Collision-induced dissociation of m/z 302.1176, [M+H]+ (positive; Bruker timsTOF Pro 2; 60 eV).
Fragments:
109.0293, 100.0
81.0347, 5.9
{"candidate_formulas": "C20H15NO2 (+0.1 ppm), C13H15N7S (-2.1 ppm), C12H19N3O4S (+2.3 ppm), C10H21FNO6P (+4.2 ppm); 42 CHNOPSFCl formulas within 10 ppm", "formula": "C12H19N3O4S", "smiles": "Cc1ccoc1C(=O)N1CCN(S(=O)(=O)N(C)C)CC1"}
